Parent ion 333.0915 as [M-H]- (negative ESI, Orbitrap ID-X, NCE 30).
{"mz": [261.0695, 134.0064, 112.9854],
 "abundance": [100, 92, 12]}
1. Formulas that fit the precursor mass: C16H18N2O4S (+0.1 ppm), C13H25ClF2OS2 (-4.7 ppm), C18H19ClO4 (+4.8 ppm); 47 CHNOPSFCl formulas within 5 ppm
2. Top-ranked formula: C16H18N2O4S
3. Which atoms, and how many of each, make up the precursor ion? C16H17N2O4S-
4. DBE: 9
5. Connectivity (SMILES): O=C(O)CCN(C(=O)c1cccc2scnc12)C1CCOCC1
6. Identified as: 3-[1-(1,3-benzothiazol-4-yl)-N-(oxan-4-yl)formamido]propanoic acid
